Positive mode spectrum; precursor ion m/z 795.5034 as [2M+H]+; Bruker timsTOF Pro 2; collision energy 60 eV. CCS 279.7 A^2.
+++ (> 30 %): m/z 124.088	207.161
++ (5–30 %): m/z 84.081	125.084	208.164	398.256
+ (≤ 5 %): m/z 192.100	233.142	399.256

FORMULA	C22H31N5O2
DIAGNOSTIC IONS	84.081 = tetrahydropyridinium (piperidine type)
SMILES	CCOc1ccccc1CCNC(=O)N1CCCCC1c1nnc2n1CCCC2
